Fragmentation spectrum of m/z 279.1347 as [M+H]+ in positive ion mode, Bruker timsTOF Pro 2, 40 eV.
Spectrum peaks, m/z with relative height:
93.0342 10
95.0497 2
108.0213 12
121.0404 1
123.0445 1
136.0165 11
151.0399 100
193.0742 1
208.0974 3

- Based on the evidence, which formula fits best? C14H18N2O4
- Enter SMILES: COc1ccc(O)cc1C(=O)N1CCCNC(=O)C1C
